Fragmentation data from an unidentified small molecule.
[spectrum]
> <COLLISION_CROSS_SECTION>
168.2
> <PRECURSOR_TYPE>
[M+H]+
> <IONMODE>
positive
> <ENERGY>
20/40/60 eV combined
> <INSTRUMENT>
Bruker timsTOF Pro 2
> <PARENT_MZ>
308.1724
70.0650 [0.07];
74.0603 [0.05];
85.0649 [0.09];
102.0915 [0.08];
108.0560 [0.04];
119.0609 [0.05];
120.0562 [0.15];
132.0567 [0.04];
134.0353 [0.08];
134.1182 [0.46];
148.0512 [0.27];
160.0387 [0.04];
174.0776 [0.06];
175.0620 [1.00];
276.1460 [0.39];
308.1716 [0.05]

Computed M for [M+H]+: 308.1724 - 1.0073 = 307.1651
There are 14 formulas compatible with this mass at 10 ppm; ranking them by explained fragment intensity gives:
C14H21N5O3 +2.2 ppm, 100%
C12H26N3O4P -3.2 ppm, 78%
C13H25NO7 +6.6 ppm, 77%
Note: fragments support C14H21N5O3 best. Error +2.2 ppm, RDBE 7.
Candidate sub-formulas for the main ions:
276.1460 C13H18N5O2+, loss of methanol (CH4O)
175.0620 C8H7N4O+, loss of C6H15NO2
174.0776 C8H8N5+, loss of C6H14O3
148.0512 C7H6N3O+, loss of C7H16N2O2
134.1182 C6H16NO2+, loss of C8H6N4O
120.0562 C6H6N3+, loss of C8H16N2O3
102.0915 C5H12NO+, loss of C9H10N4O2
85.0649 C5H9O+, loss of C9H13N5O2
70.0650 C4H8N+, loss of C10H14N4O3
The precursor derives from N-(1,4-dimethoxybutan-2-yl)-1'-methyl-1H,1'H-[3,4'-bipyrazole]-4-carboxamide (C14H21N5O3), SMILES COCCC(COC)NC(=O)c1c[nH]nc1-c1cnn(C)c1.
